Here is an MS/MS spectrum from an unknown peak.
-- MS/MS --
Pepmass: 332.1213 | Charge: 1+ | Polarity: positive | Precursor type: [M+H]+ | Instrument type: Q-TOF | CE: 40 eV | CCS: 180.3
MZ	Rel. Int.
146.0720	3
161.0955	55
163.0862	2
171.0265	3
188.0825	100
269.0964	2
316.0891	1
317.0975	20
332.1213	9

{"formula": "C17H15F2N3O2", "smiles": "COc1c(F)ccc(F)c1C(=O)Nc1ccc2c(c1)nc(C)n2C"}
